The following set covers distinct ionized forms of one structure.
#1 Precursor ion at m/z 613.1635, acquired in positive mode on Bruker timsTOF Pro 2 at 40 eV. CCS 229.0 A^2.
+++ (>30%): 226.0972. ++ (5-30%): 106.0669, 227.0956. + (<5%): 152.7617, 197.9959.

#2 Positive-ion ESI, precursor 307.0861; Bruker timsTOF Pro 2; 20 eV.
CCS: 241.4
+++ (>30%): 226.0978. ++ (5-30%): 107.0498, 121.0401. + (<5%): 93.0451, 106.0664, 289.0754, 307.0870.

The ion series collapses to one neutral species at 306.0781 from 613.1635 as [2M+H]+, 306.0788 from 307.0861 as [M+H]+.
Q: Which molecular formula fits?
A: C13H14N4O3S
Q: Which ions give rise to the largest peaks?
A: from the [M+H]+ precursor, 226.0978 C13H12N3O+; 121.0401 C6H5N2O+; 106.0664 C7H8N+
Q: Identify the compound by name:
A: 5-methyl-N-[4-(sulfamoylmethyl)phenyl]pyrazine-2-carboxamide
Q: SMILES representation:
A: Cc1cnc(C(=O)Nc2ccc(CS(N)(=O)=O)cc2)cn1
